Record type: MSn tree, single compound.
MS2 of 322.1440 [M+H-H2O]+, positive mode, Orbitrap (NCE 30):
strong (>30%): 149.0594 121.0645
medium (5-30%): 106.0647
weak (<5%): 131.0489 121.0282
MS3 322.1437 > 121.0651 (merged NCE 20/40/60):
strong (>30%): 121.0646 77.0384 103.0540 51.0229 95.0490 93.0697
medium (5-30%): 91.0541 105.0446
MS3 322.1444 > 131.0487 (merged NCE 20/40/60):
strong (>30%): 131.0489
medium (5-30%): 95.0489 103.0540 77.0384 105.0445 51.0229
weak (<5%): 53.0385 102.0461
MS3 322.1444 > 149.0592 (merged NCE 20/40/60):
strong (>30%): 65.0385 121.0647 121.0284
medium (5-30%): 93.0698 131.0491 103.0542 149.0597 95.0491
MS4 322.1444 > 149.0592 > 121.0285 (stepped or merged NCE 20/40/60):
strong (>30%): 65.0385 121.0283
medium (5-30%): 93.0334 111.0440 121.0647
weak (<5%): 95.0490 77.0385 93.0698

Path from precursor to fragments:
C20H20NO3+ -(C12H11NO2)-> C8H9O+
C20H20NO3+ -(C11H13NO2)-> C9H7O+
C20H20NO3+ -(C11H11NO)-> C9H9O2+ -(C2H4)-> C7H5O2+
FORMULA	C20H21NO4
SMILES	CCOc1ccccc1C(=O)NCC(C)(O)c1cc2ccccc2o1
